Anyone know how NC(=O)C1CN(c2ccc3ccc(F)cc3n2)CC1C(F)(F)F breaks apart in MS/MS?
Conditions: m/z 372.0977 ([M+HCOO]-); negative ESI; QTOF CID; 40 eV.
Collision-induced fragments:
over 30%: 161.0509	266.0738
5 to 30%: 92.0143	196.0571	92.0162	196.0543	223.0702	266.0810	223.0658	112.0203
